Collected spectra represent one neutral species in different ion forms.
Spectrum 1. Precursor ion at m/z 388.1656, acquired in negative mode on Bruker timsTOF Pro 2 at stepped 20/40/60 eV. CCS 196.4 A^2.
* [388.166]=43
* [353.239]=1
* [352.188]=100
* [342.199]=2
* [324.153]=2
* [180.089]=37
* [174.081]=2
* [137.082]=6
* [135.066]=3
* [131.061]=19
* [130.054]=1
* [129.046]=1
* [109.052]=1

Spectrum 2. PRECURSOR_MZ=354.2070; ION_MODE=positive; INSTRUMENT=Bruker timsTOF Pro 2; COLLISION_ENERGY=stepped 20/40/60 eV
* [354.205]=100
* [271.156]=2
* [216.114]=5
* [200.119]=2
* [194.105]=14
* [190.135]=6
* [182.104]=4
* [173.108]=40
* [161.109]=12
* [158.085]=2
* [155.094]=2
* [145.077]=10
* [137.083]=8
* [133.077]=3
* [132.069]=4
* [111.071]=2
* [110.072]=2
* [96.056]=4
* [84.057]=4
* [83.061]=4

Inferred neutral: 353.1962 from 388.1656 as [M+Cl]-, 353.1997 from 354.2070 as [M+H]+
formula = C18H23N7O
fragments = from the [M+H]+ precursor, 194.105 C8H12N5O+, 173.108 C11H13N2+, 161.109 C10H13N2+, 145.077 C9H9N2+, 137.083 C6H9N4+
smiles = CCn1c(CCNC(=O)C2Cn3c(C)nnc3CN2)nc2ccccc21
